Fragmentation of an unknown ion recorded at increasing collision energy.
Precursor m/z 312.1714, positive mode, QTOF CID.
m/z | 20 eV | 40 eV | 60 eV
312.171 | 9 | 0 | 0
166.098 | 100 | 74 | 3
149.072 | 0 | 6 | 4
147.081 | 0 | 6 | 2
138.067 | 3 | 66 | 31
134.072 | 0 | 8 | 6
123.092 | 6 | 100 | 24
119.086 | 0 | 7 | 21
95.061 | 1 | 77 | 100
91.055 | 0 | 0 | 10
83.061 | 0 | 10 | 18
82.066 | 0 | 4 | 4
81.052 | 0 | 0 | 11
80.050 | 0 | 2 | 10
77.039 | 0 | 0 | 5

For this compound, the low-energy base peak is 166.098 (C8H12N3O+) and the high-energy base peak is 95.061 (C5H7N2+).
Adduct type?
[M+H]+
What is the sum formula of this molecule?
C18H21N3O2
Give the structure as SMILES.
Cc1ccc2c(c1C)OCC2NC(=O)c1cc(C2CC2)nn1C
